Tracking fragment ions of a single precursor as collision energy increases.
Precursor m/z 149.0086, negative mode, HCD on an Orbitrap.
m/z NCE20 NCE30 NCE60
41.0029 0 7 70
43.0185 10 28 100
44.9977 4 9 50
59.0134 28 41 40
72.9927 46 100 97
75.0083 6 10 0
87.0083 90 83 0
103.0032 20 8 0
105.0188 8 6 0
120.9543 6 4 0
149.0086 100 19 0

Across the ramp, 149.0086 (C4H5O6-) is the base peak at the low end and 43.0185 (C2H3O-) at the high end.
{"adduct": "[M-H]-", "fragments": "103.0032 C3H3O4-, 87.0083 C3H3O3-, 72.9927 C2HO3-, 59.0134 C2H3O2-, 44.9977 CHO2-, 43.0185 C2H3O-, 41.0029 C2HO-", "formula": "C4H6O6", "class": "Carbohydrates and carbohydrate conjugates", "smiles": "O=C(O)C(O)C(O)C(=O)O", "name": "Tartaric acid"}
